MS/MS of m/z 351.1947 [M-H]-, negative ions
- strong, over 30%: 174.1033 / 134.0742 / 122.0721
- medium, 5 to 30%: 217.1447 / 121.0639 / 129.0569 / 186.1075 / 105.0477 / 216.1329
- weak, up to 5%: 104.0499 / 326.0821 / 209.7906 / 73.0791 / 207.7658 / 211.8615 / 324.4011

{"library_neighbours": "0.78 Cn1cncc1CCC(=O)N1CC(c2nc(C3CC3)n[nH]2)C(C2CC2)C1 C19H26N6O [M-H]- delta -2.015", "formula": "C19H24N6O", "fragments": "134.0742 C7H8N3-, 122.0721 C6H8N3-, 105.0477 C6H5N2-", "smiles": "CCc1ncncc1C(=O)N1CC(c2nc(C3CC3)n[nH]2)C(C2CC2)C1", "instrument": "Bruker timsTOF Pro 2", "collision_energy": "60 eV", "ccs": "199.9"}
